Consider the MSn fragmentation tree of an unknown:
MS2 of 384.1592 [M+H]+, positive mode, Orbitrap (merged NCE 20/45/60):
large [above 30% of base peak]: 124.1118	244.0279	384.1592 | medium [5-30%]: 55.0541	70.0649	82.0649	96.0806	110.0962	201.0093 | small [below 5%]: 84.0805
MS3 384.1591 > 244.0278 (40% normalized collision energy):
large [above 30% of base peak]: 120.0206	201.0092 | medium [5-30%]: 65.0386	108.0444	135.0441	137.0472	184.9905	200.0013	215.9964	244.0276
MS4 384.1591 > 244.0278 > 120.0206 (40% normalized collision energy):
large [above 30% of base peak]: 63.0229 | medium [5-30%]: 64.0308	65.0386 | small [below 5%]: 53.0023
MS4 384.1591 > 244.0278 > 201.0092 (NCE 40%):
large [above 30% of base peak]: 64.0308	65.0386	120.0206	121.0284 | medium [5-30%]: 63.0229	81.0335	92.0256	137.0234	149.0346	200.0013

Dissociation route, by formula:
C17H26N3O5S+ -(C8H16N2)-> C9H10NO5S+ -(C2H3O)-> C7H7NO4S+
- What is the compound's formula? C17H25N3O5S
- Class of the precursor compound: Benzenesulfonamides
- Predicted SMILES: C=CCN1CCCC1CNC(=O)c1cc(S(N)(=O)=O)cc(OC)c1OC
- Name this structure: Veralipride
